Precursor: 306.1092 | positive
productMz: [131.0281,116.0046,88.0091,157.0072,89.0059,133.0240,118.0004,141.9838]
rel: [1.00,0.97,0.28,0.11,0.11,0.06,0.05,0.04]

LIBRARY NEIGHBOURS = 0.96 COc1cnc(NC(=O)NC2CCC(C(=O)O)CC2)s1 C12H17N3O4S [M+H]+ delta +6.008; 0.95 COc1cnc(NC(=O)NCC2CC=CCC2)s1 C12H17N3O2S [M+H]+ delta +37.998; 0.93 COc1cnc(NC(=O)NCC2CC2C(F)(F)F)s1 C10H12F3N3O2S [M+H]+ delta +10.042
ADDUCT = [M+H]+
CANDIDATE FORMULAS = C20H13F2N (+1.0 ppm), C12H17F2N3O2S (+3.2 ppm), C14H15F4NO2 (-6.5 ppm), C9H21F2N3O2S2 (-7.9 ppm), C7H15F4N7S (-8.7 ppm); 44 CHNOPSFCl formulas within 10 ppm
FORMULA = C12H17F2N3O2S
SMILES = COc1cnc(NC(=O)NCCC2CCC(F)(F)C2)s1
INSTRUMENT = Bruker timsTOF Pro 2
COLLISION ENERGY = 40 eV
CCS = 167.8
